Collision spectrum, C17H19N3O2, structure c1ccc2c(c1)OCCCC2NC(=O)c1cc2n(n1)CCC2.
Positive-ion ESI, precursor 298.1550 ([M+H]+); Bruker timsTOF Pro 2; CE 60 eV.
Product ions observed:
#1 135.056; 100
#2 91.055; 61
#3 107.050; 38
#4 132.058; 23
#5 77.039; 16
#6 131.050; 11
#7 119.086; 10
#8 147.081; 7
#9 128.063; 6
#10 117.070; 5
#11 79.054; 3
#12 104.063; 3
#13 103.055; 2
#14 115.054; 2
